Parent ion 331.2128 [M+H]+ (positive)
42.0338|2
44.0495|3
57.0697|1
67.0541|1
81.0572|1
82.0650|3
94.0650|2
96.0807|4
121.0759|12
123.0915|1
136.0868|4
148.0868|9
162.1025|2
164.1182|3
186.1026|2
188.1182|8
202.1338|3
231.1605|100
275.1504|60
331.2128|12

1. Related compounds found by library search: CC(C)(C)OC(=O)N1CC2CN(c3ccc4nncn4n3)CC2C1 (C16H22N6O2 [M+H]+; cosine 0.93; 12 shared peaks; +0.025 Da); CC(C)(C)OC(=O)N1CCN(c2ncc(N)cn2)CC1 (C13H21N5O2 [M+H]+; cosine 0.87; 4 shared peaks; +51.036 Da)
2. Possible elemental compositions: C18H26N4O2 (-0.2 ppm), C9H28FN8O2P (-0.5 ppm), C15H30ClF3N2 (+1.7 ppm), C15H27FN4O3 (-3.6 ppm), C11H23FN10O (+4.5 ppm); 12 CHNOPSFCl formulas within 5 ppm
3. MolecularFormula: C18H26N4O2
4. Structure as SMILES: CC(C)(C)OC(=O)N1CC2CN(c3cc4c(nn3)CCC4)CC2C1
5. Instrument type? Orbitrap ID-X, MSn scans merged into one pseudo-MS2
6. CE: stepped or merged NCE 20/30/40/60
